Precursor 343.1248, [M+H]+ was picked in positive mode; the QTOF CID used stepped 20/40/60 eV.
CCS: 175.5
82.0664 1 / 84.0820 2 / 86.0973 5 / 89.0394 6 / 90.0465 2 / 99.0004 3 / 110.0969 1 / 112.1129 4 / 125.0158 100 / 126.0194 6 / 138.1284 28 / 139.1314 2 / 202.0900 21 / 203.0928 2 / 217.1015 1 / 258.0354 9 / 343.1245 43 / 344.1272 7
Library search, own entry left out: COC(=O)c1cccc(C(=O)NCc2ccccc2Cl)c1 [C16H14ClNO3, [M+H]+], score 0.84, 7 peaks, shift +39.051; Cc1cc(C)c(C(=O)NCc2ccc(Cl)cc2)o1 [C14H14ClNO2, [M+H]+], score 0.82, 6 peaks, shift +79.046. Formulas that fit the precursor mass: C16H20ClF5 (+0.5 ppm), C16H23ClN2O2S (+1.9 ppm), C15H25Cl2FO3 (+3.1 ppm), C7H19F4N6O3P (-5.0 ppm), C16H20ClFN2O3 (+8.4 ppm); 78 CHNOPSFCl formulas within 10 ppm. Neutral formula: C16H23ClN2O2S. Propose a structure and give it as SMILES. O=S1(=O)CC(NCc2ccc(Cl)cc2)C(N2CCCCC2)C1.
